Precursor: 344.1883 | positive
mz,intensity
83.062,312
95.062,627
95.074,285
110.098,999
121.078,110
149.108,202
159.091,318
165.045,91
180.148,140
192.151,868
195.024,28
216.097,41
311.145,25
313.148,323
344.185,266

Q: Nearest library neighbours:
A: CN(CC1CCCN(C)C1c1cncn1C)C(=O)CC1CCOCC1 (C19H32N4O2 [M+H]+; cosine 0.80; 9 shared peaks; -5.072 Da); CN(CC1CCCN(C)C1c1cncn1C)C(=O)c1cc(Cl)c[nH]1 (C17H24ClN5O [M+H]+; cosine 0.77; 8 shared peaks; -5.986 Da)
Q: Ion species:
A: [M+H]+
Q: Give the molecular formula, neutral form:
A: C18H22FN5O
Q: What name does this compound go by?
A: 5-fluoro-N-{[(2R,3S)-1-methyl-2-(1-methyl-1H-imidazol-5-yl)piperidin-3-yl]methyl}-1,3-benzoxazol-2-amine
Q: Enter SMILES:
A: C1CCC(CNc2nc3cc(F)ccc3o2)C(c2cncn2C)N1C
Q: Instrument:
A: Bruker timsTOF Pro 2
Q: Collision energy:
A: stepped 20/40/60 eV
Q: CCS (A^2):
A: 200.8
